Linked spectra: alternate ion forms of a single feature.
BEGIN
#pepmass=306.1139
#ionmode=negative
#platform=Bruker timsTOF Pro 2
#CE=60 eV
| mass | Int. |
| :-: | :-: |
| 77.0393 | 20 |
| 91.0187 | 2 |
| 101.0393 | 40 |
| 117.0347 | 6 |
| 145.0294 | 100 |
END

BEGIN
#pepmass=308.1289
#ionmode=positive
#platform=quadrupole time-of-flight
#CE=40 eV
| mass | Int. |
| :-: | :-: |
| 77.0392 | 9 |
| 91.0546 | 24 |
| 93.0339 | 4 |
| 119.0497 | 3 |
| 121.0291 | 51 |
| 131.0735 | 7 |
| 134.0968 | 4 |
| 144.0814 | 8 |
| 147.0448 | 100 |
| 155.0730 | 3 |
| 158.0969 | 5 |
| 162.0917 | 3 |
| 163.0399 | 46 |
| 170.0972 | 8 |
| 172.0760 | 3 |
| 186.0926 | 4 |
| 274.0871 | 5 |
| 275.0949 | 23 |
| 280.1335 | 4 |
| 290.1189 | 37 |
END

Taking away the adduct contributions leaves 307.1212 from 306.1139 as [M-H]-, 307.1216 from 308.1289 as [M+H]+.
{"formula": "C19H17NO3", "fragments": "from the [M+H]+ precursor, 290.1189 C19H16NO2+, 275.0949 C18H13NO2+, 147.0448 C9H7O2+, 91.0546 C7H7+, 77.0392 C6H5+", "smiles": "CCc1cccc(C)c1NC(=O)c1cc(=O)c2ccccc2o1", "name": "N-(2-ethyl-6-methylphenyl)-4-oxo-4H-chromene-2-carboxamide"}
